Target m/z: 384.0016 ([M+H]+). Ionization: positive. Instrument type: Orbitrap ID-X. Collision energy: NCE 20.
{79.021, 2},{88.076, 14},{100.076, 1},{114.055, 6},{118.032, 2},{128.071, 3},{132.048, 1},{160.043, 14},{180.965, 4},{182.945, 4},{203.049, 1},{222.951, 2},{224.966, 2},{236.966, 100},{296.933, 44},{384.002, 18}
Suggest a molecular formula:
C14H14BrN3O3S
Q: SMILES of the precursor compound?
O=C(CSc1nnc(-c2cccc(Br)c2)o1)N1CCOCC1
Compound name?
4-({[5-(3-bromophenyl)-1,3,4-oxadiazol-2-yl]sulfanyl}acetyl)morpholine
